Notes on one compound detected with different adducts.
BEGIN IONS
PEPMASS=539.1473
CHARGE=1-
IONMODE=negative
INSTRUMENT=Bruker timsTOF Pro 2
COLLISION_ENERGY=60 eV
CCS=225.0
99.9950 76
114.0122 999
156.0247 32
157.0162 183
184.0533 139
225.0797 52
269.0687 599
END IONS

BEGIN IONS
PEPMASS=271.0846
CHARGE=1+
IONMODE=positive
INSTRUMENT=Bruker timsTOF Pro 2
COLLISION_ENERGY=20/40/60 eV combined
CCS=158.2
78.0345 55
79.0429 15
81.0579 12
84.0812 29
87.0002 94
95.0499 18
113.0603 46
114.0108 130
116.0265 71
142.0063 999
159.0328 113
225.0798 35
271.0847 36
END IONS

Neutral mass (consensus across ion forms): 270.0773 from 539.1473 as [2M-H]-; 270.0773 from 271.0846 as [M+H]+
What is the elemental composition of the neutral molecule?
C12H15ClN2O3
Determine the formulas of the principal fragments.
from the [M+H]+ precursor, 159.0328 C6H8ClN2O+; 142.0063 C6H5ClNO+; 116.0265 C5H7ClN+; 114.0108 C5H5ClN+; 78.0345 C5H4N+
Any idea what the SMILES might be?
Cn1cc(Cl)cc1C(=O)NC(C)(C(=O)O)C1CC1
